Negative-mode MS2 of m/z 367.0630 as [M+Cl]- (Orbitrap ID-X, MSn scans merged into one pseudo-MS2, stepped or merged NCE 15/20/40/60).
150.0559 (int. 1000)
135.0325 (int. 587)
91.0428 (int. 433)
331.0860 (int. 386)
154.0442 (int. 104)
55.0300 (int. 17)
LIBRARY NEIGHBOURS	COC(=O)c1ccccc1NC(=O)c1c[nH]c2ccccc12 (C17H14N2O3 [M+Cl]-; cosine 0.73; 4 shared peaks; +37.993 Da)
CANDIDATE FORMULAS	C11H21FO8S (-1.6 ppm), C15H16N4O3S (-2.1 ppm), C11H19ClF2N2O5 (-4.4 ppm), C9H21ClN4O5S (+4.5 ppm); 37 CHNOPSFCl formulas within 5 ppm
FORMULA	C15H16N4O3S
PRECURSOR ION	C15H16ClN4O3S-
FRAGMENTS	331.0860 C15H15N4O3S-, 150.0559 C8H8NO2-, 91.0428 C6H5N-
NEUTRAL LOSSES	ClH (hydrogen chloride) to 331.0860
SMILES	COC(=O)c1ccc(NC(=O)Nc2c3c(nn2C)CSC3)cc1
